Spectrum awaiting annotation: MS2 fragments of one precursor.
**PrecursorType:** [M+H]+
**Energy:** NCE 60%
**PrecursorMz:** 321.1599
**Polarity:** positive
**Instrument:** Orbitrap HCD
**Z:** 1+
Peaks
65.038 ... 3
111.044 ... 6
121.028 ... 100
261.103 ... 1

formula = C20H20N2O2
smiles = Cc1ccc2cccc(NC(=O)c3ccc(OC(C)C)cc3)c2n1
